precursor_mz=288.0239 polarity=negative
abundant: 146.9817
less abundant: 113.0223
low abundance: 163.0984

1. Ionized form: [M-H]-
2. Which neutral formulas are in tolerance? C12H10ClF2NO3 (-1.9 ppm), C13H8FN3O2S (-3.3 ppm), C15H12ClNOS (-5.7 ppm), C11H13FNO3PS (-9.0 ppm); 48 CHNOPSFCl formulas within 10 ppm
3. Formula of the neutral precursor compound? C12H10ClF2NO3
4. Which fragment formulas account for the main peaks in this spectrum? 146.9817 C6H2ClF2-, 113.0223 C6H3F2-
5. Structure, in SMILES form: Fc1cc(Cl)c(C(=O)N2CCC(C(=O)O)C2)cc1F
6. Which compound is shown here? 1-(2-chloro-4,5-difluorobenzoyl)pyrrolidine-3-carboxylic acid
7. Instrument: Bruker timsTOF Pro 2
8. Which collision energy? 40 eV
9. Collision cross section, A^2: 171.3
